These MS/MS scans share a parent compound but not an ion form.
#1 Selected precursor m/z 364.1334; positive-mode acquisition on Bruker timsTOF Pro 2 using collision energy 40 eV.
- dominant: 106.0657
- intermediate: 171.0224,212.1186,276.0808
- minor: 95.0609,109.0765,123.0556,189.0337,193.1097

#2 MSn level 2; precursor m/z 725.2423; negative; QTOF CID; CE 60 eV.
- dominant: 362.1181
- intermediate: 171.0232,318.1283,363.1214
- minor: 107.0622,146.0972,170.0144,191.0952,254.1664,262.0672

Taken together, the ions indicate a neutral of 363.1261 from 364.1334 as [M+H]+; 363.1248 from 725.2423 as [2M-H]-.
Top-ranked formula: C17H21N3O4S. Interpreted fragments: from the [M+H]+ precursor, 276.0808 C13H14N3O2S+, 171.0224 C6H7N2O2S+, 109.0765 C6H9N2+, 106.0657 C7H8N+. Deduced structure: CCC(Cc1ccc(NS(=O)(=O)c2cnc3n2CCC3)cc1)C(=O)O.
